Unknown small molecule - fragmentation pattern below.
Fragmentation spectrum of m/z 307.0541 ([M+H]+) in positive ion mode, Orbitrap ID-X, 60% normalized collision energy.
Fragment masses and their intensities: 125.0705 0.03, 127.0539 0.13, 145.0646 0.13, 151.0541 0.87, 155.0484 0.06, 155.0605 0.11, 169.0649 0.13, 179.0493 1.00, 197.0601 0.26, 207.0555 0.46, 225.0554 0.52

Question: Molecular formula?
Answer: C17H10N2O2S
Question: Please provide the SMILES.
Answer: O=C(Nc1nccs1)c1cccc2c1C(=O)c1ccccc1-2
